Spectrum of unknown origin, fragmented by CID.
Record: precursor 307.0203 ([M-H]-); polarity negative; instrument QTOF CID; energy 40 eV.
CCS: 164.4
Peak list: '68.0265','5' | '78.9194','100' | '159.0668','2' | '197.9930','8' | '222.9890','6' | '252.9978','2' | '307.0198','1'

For [M-H]- the neutral molecule weighs 307.0203 + 1.0073 = 308.0276.
Elemental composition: C12H13BrN4O, +1.0 ppm, RDBE 8.
Breaking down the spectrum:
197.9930 C8H9BrN-, loss of C4H3N3O
78.9194 Br-, loss of C12H12N4O; bromide
68.0265 C2H2N3-, loss of C10H10BrNO
Substructure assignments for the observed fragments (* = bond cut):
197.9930 *Nc1cc(C)c(Br)c(C)c1
68.0265 *n1ccnn1
These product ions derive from Cc1cc(NC(=O)Cn2ccnn2)cc(C)c1Br, molecular formula C12H13BrN4O.
